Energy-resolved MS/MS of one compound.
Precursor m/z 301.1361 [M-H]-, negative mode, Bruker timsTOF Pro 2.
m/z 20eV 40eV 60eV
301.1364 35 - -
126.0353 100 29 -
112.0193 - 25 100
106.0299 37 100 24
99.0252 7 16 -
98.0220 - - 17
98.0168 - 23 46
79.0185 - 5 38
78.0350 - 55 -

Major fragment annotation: 126.0353 C9H4N-, 106.0299 C6H4NO-, 79.0185 C5H3O-, 78.0350 C5H4N-
Suggest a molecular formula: C17H19FN2O2
Top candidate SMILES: CCc1ccc(C(C)NC(=O)Cn2cc(F)ccc2=O)cc1
Chemical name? N-[1-(4-ethylphenyl)ethyl]-2-(5-fluoro-2-oxo-1,2-dihydropyridin-1-yl)acetamide
